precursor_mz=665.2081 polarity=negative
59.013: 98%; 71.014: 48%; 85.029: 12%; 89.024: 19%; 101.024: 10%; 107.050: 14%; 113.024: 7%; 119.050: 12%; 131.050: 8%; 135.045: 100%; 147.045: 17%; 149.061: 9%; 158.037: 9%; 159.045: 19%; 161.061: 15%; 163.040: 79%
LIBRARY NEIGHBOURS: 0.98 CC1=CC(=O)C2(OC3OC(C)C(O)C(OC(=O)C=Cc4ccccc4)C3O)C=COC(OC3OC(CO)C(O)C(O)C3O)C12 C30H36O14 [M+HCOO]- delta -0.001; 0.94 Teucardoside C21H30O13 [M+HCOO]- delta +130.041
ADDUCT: [M+HCOO]-
NEUTRAL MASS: 620.2105
FORMULA: C30H36O14
DIAGNOSTIC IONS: 59.013 = acetate or sugar cross-ring ion
SMILES: CC1=CC(=O)C2(OC3OC(C)C(O)C(O)C3OC(=O)C=Cc3ccccc3)C=COC(OC3OC(CO)C(O)C(O)C3O)C12
INSTRUMENT: Orbitrap ID-X
COLLISION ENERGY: NCE 60%
